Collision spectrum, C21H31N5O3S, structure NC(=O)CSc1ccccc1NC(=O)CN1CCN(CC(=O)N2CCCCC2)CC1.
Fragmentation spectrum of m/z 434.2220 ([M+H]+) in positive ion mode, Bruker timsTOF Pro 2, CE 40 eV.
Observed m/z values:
101.106: 0.11
111.093: 1.00
206.030: 0.10
224.178: 0.25
